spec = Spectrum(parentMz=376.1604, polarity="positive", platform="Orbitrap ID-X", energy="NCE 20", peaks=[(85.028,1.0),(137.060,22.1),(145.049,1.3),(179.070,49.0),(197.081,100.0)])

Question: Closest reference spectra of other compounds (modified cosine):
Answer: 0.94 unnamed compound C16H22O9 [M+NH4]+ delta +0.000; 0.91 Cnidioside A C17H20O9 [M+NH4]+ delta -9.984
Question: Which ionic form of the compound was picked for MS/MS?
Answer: [M+NH4]+
Question: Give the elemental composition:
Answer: C16H22O9
Question: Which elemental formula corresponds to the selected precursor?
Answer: C16H26NO9+
Question: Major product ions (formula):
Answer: 197.081 C10H13O4+; 179.070 C10H11O3+; 137.060 C8H9O2+
Question: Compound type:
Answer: Organooxygen compounds / Carbohydrates and carbohydrate conjugates
Question: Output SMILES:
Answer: COc1ccc(CCC(=O)O)c(OC2OC(CO)C(O)C(O)C2O)c1
